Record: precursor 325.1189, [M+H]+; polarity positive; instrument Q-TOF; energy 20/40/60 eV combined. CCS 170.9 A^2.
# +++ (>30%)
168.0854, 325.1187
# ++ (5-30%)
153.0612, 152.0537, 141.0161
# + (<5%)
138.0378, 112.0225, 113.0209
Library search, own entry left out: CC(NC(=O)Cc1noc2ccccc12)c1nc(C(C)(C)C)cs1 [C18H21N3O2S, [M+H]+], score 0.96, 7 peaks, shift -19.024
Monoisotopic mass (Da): 324.1108
Formula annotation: C16H18F2N2OS
What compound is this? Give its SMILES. CC(C)(C)c1csc(CCNC(=O)c2c(F)cccc2F)n1
